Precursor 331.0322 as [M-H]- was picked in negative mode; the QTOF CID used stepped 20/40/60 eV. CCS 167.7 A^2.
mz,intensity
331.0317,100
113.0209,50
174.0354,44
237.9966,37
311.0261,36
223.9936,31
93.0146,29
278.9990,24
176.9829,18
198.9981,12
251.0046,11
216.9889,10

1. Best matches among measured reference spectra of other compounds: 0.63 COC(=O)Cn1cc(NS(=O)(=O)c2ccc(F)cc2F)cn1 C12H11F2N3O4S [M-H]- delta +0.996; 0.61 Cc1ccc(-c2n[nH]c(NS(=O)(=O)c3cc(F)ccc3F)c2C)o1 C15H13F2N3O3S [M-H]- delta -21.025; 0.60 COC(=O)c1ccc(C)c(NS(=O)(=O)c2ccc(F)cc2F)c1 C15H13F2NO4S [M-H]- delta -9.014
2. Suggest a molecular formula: C11H10F2N4O4S
3. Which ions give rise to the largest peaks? 311.0261 C11H8FN4O4S-; 278.9990 C10H4FN4O3S-; 223.9936 C8H3FN3O2S-; 113.0209 C6H3F2-; 93.0146 C6H2F-
4. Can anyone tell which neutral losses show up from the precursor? FH (hydrogen fluoride) to 311.0261
5. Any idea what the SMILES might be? COC(=O)Cn1cnc(NS(=O)(=O)c2ccc(F)cc2F)n1
